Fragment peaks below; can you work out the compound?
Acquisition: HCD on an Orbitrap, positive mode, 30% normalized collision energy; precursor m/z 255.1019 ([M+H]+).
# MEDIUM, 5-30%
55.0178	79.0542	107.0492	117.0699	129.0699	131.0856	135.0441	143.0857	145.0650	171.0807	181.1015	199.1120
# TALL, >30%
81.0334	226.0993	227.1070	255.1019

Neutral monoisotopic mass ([M+H]+): 255.1019 - 1.0073 = 254.0946 Da
Got 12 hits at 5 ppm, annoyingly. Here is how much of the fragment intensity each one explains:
C8H16ClFN4O2 +0.2 ppm, 70%
C7H16FN4O3P +0.9 ppm, 93%
C16H14O3 +1.3 ppm, 100%
C9H14N6OS -1.4 ppm, 71%
C6H12F2N6O3 +2.9 ppm, 100%
Parsimony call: C16H14O3 (+1.3 ppm, RDBE 10) beats C6H12F2N6O3, which covers the fragments equally but needs more heteroatom kinds.
Consistent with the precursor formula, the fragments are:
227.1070 C15H15O2+, loss of carbon monoxide (CO)
226.0993 C15H14O2+, loss of CHO
199.1120 C14H15O+, loss of C2O2
135.0441 C8H7O2+, loss of C8H8O
107.0492 C7H7O+, loss of C9H8O2
81.0334 C5H5O+, loss of C11H10O2
79.0542 C6H7+, loss of C10H8O3
Candidate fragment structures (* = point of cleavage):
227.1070 *C(=Cc1ccco1)CCCC(*)=Cc1ccco1
226.0993 *C(=Cc1ccco1)CCCC(*)=Cc1ccco1
The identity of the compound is O=C1C(=Cc2ccco2)CCCC1=Cc1ccco1, formula C16H14O3.
